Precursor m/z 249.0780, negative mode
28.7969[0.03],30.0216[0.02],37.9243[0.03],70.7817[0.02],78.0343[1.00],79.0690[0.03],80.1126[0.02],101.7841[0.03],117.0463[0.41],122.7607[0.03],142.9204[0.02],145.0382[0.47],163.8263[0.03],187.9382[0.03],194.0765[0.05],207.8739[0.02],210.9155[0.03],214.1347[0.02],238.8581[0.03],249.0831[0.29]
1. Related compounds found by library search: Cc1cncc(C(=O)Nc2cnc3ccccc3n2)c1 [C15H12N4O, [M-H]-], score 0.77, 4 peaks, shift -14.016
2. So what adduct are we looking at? [M-H]-
3. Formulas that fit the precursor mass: C14H10N4O (-0.7 ppm), C11H19FOS2 (-3.4 ppm), C11H11FN4O2 (-5.3 ppm), C8H12F2N4O3 (-9.9 ppm); 19 CHNOPSFCl formulas within 10 ppm
4. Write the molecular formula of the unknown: C14H10N4O
5. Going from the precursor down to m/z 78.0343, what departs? C9H5N3O
6. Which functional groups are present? amide; benzene ring; pyridine
7. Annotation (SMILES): O=C(Nc1cnc2ccccc2n1)c1cccnc1
8. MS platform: Bruker timsTOF Pro 2
9. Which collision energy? 40 eV
10. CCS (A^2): 236.5
